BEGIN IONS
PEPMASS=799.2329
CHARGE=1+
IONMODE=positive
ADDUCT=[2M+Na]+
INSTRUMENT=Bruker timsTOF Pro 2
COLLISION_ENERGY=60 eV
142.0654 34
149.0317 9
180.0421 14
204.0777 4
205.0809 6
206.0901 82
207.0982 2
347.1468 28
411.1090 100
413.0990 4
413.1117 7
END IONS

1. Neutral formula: C18H20N4O4S
2. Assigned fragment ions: 206.0901 C8H13N3NaO2+; 142.0654 C10H8N+
3. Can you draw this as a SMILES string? CCc1nnc(C2CN(S(=O)(=O)Cc3cccc4cccnc34)CCO2)o1
4. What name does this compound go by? 8-({[2-(5-ethyl-1,3,4-oxadiazol-2-yl)morpholin-4-yl]sulfonyl}methyl)quinoline
